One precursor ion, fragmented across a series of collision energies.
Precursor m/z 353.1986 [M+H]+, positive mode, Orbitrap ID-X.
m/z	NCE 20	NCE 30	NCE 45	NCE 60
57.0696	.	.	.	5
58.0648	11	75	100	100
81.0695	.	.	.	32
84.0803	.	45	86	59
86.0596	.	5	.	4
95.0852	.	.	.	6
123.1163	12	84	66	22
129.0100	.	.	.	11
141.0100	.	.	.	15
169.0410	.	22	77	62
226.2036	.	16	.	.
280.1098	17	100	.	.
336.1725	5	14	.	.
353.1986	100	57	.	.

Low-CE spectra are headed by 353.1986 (C19H30ClN2O2+); high-CE spectra are headed by 58.0648 (C3H8N+).
1. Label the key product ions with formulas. 336.1725 C19H27ClNO2+; 280.1098 C15H19ClNO2+; 226.2036 C13H26N2O+; 169.0410 C9H10ClO+; 129.0100 C6H6ClO+; 123.1163 C9H15+; 84.0803 C5H10N+; 81.0695 C6H9+
2. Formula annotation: C19H29ClN2O2
3. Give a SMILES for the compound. CC1(C)CC(NC(=O)C(C)(C)Oc2ccc(Cl)cc2)CC(C)(C)N1
4. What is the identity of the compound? 2-(4-chlorophenoxy)-2-methyl-N-(2,2,6,6-tetramethylpiperidin-4-yl)propanamide
